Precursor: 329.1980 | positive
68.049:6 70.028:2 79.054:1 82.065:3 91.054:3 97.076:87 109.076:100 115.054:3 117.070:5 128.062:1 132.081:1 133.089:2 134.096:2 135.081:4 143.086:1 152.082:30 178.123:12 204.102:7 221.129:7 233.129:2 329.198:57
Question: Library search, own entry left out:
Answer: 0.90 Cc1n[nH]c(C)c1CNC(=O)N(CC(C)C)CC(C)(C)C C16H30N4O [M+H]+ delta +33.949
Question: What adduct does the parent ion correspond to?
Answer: [M+H]+
Question: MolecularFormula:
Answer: C18H24N4O2
Question: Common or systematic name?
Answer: N-[(3,5-dimethyl-1H-pyrazol-4-yl)methyl]-2-methyl-2-phenylmorpholine-4-carboxamide
Question: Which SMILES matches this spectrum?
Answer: Cc1n[nH]c(C)c1CNC(=O)N1CCOC(C)(c2ccccc2)C1
Question: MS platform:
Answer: Bruker timsTOF Pro 2
Question: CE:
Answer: stepped 20/40/60 eV
Question: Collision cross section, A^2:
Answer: 176.0
